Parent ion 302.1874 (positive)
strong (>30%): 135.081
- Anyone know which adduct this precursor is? [M+H]+
- Neutral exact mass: 301.1790
- Molecular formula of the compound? C17H23N3O2
- Can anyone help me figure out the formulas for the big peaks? 135.081 C9H11O+
- Structure, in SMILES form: COc1ccc(CN2CCC(c3nc(C)no3)CC2)c(C)c1
- Instrument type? Bruker timsTOF Pro 2
- Collision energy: 20 eV
- CCS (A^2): 171.2
